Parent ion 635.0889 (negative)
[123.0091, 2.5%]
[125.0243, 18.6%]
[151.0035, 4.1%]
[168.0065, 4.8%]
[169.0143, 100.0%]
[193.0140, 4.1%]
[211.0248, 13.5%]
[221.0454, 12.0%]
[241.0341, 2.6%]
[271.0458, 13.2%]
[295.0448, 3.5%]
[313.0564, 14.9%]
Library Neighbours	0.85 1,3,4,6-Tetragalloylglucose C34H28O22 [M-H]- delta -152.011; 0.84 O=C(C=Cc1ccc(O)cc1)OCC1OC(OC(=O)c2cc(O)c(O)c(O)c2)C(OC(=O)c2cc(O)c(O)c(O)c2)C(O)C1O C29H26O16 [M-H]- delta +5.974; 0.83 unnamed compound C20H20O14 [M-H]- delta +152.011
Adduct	[M-H]-
Candidate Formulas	C27H24O18 (-0.1 ppm), C30H20ClF3N6O3S (+0.6 ppm), C30H22F2N4O6S2 (+2.0 ppm); 631 CHNOPSFCl formulas within 5 ppm
Formula	C27H24O18
Fragments	313.0564 C13H13O9-; 271.0458 C11H11O8-; 221.0454 C11H9O5-; 211.0248 C9H7O6-; 193.0140 C9H5O5-; 169.0143 C7H5O5-; 168.0065 C7H4O5-; 125.0243 C6H5O3-
Class	Tannins
Np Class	Shikimates and Phenylpropanoids / Phenolic acids (C6-C1) / Gallotannins
Smiles	O=C(OCC1OC(OC(=O)c2cc(O)c(O)c(O)c2)C(O)C(OC(=O)c2cc(O)c(O)c(O)c2)C1O)c1cc(O)c(O)c(O)c1
Name	1,3,6-Tris-o-(3,4,5-trihydroxybenzoyl)hexopyranose
Reported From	Euphorbia lunulata, Euphorbia fischeriana and others
Instrument	Orbitrap ID-X
Collision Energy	45% (normalized)
